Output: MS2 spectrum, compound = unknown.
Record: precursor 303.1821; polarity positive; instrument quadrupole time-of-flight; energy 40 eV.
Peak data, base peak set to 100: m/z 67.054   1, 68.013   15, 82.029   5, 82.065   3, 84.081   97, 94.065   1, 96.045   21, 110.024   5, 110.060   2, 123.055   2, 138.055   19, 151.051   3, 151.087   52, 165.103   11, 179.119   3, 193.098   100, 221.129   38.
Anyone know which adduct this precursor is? [M+H]+
Neutral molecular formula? C16H22N4O2
Structure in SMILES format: CCc1noc(C)c1C(=O)N1CCCC1Cn1cc(C)cn1
Identify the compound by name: 3-ethyl-5-methyl-4-{2-[(4-methyl-1H-pyrazol-1-yl)methyl]pyrrolidine-1-carbonyl}-1,2-oxazole
